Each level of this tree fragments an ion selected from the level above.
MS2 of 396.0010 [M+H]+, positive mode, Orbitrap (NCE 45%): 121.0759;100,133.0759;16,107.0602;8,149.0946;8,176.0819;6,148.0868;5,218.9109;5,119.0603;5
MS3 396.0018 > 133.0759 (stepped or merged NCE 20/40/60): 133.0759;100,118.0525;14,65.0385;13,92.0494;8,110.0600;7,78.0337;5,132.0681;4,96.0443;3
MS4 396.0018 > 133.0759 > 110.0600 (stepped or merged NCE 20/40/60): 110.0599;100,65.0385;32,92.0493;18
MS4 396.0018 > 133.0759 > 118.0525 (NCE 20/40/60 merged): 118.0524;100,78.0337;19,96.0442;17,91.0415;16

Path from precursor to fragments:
C15H15BrN3O3S+ -(C7H6BrNO3S)-> C8H9N2+ -(CH3)-> C7H6N2+
FORMULA: C15H14BrN3O3S
SMILES: O=C1CN(S(=O)(=O)c2ccc(Br)cc2)CCN1c1ccccn1
